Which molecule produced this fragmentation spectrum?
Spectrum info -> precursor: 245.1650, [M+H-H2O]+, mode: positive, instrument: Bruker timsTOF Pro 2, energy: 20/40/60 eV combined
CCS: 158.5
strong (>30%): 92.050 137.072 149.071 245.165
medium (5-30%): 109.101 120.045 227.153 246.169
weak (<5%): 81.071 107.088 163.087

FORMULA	C15H22N2O2
SMILES	C1CCCC(C(O)CNC(=O)c2cccc(C)n2)C1
